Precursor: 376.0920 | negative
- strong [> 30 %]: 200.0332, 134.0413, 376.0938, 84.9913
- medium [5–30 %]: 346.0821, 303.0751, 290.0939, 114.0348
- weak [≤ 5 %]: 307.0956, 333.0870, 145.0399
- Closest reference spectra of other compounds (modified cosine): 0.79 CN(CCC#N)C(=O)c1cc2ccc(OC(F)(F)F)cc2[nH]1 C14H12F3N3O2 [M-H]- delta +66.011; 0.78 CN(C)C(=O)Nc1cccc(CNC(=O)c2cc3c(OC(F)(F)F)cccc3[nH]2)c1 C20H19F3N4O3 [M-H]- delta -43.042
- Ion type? [M-H]-
- Formula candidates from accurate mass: C18H14F3N3O3 (+1.5 ppm), C26H16ClN (+5.7 ppm), C15H18F3N3O3S (-7.5 ppm), C17H20N3O3PS (+7.9 ppm), C13H21Cl2N7S (+9.7 ppm); 130 CHNOPSFCl formulas within 10 ppm
- Composition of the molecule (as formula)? C18H14F3N3O3
- Interpreted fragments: 346.0821 C17H11F3N3O2-; 290.0939 C17H12N3O2-; 200.0332 C9H5F3NO-; 114.0348 C8H4N-; 84.9913 CF3O-
- In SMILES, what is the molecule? O=C(Nc1cnc2c(c1)COCC2)c1cc2c(OC(F)(F)F)cccc2[nH]1
- Instrument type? Bruker timsTOF Pro 2
- CE: 40 eV
- CCS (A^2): 188.2
